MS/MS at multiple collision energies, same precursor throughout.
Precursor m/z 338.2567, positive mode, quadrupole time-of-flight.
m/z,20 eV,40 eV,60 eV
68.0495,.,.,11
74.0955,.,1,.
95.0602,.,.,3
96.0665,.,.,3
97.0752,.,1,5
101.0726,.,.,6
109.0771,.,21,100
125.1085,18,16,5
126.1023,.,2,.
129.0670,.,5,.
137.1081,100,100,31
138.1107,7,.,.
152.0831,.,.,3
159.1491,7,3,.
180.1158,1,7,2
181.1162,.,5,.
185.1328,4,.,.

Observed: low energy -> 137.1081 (C8H13N2+) base peak; high energy -> 109.0771 (C6H9N2+) base peak.
Question: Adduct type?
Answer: [M+H]+
Question: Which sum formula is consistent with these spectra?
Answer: C17H31N5O2
Question: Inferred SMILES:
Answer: CCN(CC(=O)NC(C)(C)C)C(=O)NCc1c(C)nn(CC)c1C
